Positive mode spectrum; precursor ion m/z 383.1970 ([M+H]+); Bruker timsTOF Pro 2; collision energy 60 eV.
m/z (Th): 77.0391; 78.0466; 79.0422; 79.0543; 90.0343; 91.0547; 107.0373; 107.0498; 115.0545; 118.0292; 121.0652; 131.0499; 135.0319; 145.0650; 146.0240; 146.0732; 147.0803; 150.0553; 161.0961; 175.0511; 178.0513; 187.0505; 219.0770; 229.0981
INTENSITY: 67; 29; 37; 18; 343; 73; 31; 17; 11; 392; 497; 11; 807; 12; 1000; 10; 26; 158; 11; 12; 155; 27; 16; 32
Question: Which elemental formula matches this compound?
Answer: C22H26N2O4
Question: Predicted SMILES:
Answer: COC(=O)Nc1cccc(C(=O)N2CCC(Cc3ccc(OC)cc3)CC2)c1
